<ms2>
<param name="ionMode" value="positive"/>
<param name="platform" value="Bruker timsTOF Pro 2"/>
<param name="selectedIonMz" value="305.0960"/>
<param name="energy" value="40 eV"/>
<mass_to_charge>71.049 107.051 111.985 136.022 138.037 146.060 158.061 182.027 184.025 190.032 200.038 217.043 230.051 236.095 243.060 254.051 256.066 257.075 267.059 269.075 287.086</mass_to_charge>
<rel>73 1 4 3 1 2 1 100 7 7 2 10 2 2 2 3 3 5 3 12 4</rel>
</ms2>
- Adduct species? [M+H]+
- Monoisotopic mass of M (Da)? 304.0882
- Formula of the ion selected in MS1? C15H17N2O3S+
- Write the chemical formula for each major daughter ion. 269.075 C15H13N2OS+, 182.027 C8H8NO2S+, 71.049 C4H7O+
- What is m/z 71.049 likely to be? C4H7O+
- Neutral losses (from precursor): H4O2 (two waters) to 269.075
- Anyone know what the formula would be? C15H16N2O3S
- Total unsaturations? 9
- What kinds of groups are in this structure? amide; phenol; benzene ring; thiazole
- Annotated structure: N(C(=O)c1csc(C2CCCO2)n1)c1c(C)cccc1O
